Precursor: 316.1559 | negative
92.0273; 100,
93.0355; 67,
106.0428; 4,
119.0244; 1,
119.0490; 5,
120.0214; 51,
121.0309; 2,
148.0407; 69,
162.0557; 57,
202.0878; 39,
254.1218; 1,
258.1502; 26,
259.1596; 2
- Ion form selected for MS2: [M-H]-
- Monoisotopic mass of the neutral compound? 317.1627
- Proposed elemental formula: C18H23NO4
- Assign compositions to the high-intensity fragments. 162.0557 C9H8NO2-; 148.0407 C8H6NO2-; 120.0214 C7H4O2-; 93.0355 C6H5O-; 92.0273 C6H4O-
- Putative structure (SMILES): CC=CCC1CCCN(C(=O)c2ccc(OCC(=O)O)cc2)C1
- Instrument: Bruker timsTOF Pro 2
- Energy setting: 60 eV
- CCS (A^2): 179.8
